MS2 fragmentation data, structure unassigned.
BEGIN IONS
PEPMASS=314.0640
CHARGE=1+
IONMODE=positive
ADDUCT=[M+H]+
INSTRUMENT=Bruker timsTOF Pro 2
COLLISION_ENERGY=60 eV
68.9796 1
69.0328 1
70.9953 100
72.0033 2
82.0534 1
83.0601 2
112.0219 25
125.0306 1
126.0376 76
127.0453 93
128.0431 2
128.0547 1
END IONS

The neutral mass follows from [M+H]+ as 314.0640 - 1.0073 = 313.0567 Da.
Formula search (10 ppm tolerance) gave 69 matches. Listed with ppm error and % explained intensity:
C9H16FN3O4S2 +0.3 ppm, 100%
C7H10F3N7O2S -0.5 ppm, 100%
C8H14F2N5O2PS -2.1 ppm, 100%
C10H9F2N7OS +3.2 ppm, 100%
C12H15N3O3S2 +4.0 ppm, 99%
Fragment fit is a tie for C12H15N3O3S2 and C9H16FN3O4S2. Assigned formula C12H15N3O3S2 (+4.0 ppm, RDBE 7).
Can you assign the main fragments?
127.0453 C6H9NS+, loss of C6H7N2O3S
126.0376 C6H8NS+, loss of C6H8N2O3S
112.0219 C5H6NS+, loss of C7H10N2O3S
The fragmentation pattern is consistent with C(c1csc(CC)n1)S(=O)(=O)Cc1noc(C2CC2)n1, formula C12H15N3O3S2.
Isomers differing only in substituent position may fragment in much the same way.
